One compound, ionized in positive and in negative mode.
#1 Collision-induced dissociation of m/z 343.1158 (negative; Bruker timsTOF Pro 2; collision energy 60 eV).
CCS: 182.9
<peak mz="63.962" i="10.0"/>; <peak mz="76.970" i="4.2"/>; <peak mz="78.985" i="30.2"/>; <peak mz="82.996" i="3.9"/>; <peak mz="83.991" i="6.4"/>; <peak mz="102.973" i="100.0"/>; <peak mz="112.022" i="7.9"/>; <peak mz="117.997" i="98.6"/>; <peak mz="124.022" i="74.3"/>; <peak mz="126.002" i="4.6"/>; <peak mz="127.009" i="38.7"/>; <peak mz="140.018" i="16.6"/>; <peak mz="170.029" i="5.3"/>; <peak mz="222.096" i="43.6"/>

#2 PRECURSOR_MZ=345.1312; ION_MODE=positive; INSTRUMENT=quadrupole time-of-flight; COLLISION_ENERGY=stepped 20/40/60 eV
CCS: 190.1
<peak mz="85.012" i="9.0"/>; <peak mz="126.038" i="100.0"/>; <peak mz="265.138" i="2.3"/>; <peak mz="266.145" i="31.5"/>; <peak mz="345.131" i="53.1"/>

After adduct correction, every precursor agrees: 344.1231 from 343.1158 as [M-H]-, 344.1239 from 345.1312 as [M+H]+.
FORMULA: C15H24N2O3S2
FRAGMENTS: from the [M-H]- precursor, 222.096 C12H16NOS-, 140.018 C6H6NOS-, 124.022 C6H6NS-, 78.985 CH3O2S-, 63.962 O2S-
SMILES: Cc1nc(CS(C)(=O)=O)sc1CC(=O)NCC1CCCCC1
